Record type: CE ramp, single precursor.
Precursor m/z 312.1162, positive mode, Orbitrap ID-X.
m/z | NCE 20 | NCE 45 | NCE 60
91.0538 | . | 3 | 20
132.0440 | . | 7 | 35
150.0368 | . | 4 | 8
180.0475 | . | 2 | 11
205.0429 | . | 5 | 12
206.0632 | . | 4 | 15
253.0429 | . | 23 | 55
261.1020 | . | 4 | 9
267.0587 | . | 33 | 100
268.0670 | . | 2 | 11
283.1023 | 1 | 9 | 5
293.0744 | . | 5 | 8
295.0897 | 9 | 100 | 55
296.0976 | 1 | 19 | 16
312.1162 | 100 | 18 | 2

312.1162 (C17H18N3OS+) rules the low-energy spectrum, and 267.0587 (C15H11N2OS+) rules the high-energy one.
PRECURSOR_TYPE: [M+H]+
Fragment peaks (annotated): 296.0976 C17H16N2OS+, 295.0897 C17H15N2OS+, 268.0670 C15H12N2OS+, 267.0587 C15H11N2OS+, 253.0429 C14H9N2OS+, 205.0429 C10H9N2OS+, 91.0538 C7H7+
Best-fit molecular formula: C17H17N3OS
Structure, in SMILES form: Nn1c(Cc2ccccc2)nc2sc3c(c2c1=O)CCCC3
